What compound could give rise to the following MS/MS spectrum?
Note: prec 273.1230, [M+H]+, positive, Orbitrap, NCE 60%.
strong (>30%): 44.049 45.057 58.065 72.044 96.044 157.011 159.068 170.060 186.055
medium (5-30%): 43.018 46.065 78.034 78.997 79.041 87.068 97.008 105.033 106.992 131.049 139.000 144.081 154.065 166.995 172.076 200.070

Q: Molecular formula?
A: C15H16N2O3
Q: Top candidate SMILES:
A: CN(C)C(=O)COc1ccc(Oc2ccccn2)cc1
